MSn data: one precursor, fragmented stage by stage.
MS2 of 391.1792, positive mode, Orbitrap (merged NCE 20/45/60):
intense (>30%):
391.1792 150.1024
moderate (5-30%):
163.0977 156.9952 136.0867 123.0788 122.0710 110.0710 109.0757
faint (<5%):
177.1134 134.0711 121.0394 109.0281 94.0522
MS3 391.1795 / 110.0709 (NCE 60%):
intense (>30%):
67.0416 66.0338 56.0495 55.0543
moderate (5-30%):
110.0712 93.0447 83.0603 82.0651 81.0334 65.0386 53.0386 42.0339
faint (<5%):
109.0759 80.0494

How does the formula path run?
C19H27N4O3S+, minus C14H19NO3S gives C5H8N3+
{"adduct": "[M+H]+", "formula": "C19H26N4O3S", "smiles": "CCCCOc1ccc(S(=O)(=O)N2CCN(c3ncncc3C)CC2)cc1"}
